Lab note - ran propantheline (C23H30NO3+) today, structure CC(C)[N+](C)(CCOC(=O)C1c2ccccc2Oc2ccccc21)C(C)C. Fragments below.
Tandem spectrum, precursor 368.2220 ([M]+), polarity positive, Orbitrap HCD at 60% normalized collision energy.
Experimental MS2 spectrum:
58.0649	43
100.1118	25
181.0649	100
